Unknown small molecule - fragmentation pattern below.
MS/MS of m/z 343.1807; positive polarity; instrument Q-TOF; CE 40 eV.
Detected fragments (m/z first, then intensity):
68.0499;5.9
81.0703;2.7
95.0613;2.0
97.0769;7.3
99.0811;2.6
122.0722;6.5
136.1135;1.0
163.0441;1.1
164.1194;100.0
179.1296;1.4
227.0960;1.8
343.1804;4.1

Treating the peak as [M+H]+ leaves a neutral of 343.1807 - 1.0073 = 342.1734 Da.
Mass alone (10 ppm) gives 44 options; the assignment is C15H26N4O3S, error +2.5 ppm, RDBE 5.
MS2 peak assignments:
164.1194 C9H14N3+, loss of C6H13NO3S
122.0722 C6H8N3+, loss of C9H19NO3S
68.0499 C4H6N+, loss of C11H21N3O3S
The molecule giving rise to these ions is CC(C)c1nc2n(n1)CCCC2NS(=O)(=O)CC1CCOCC1 (C15H26N4O3S).
